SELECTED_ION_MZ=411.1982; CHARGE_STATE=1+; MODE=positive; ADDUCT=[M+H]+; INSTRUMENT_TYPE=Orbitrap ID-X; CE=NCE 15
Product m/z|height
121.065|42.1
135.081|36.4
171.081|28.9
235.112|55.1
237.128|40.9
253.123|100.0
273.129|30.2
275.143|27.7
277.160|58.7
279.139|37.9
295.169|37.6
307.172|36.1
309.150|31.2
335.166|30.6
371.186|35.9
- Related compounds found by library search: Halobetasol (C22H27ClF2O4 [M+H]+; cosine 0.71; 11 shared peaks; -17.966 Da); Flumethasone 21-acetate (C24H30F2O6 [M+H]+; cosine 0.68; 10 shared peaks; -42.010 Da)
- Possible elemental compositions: C12H27ClN10O4 (+1.0 ppm), C22H28F2O5 (+1.1 ppm), C10H23F5N10O2 (-4.0 ppm); 56 CHNOPSFCl formulas within 5 ppm
- Write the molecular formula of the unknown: C22H28F2O5
- Give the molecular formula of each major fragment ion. 277.160 C17H22FO2+, 253.123 C14H18FO3+, 121.065 C8H9O+
- Suggested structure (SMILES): CC1CC2C3CC(F)C4=CC(=O)C=CC4(C)C3(F)C(O)CC2(C)C1(O)C(=O)CO
